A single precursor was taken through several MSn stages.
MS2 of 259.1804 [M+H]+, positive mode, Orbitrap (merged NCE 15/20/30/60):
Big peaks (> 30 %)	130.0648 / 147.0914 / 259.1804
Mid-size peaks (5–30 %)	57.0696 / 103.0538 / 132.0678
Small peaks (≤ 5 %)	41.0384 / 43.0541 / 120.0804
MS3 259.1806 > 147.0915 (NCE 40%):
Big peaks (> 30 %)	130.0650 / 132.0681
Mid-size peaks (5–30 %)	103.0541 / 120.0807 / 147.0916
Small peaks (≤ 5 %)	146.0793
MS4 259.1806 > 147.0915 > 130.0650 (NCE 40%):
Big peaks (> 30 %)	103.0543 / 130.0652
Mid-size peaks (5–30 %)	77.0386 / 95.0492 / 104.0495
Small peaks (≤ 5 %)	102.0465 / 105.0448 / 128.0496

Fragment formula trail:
C16H23N2O+ -(C7H12O)-> C9H11N2+ -(H3N)-> C9H8N+
Question: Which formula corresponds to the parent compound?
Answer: C16H22N2O
Question: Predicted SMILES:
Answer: Cc1[nH]c2ccccc2c1NC(=O)CCC(C)(C)C
